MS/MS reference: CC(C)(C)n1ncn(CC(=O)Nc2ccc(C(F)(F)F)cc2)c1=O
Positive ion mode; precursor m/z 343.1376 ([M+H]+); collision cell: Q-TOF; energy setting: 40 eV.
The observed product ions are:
```text
86.0351 [0.09]
98.0353 [0.81]
126.0305 [0.11]
133.0524 [0.08]
142.0467 [0.04]
154.0461 [0.02]
159.0420 [0.05]
162.0530 [0.04]
174.0532 [1.00]
182.0418 [0.07]
202.0476 [0.16]
```
